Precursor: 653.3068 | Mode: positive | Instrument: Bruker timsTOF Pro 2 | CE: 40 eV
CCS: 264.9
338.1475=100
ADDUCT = [2M+Na]+
NEUTRAL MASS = 315.1583
FORMULA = C17H21N3O3
PRECURSOR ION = C34H42N6NaO6+
FRAGMENTS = 338.1475 C17H21N3NaO3+
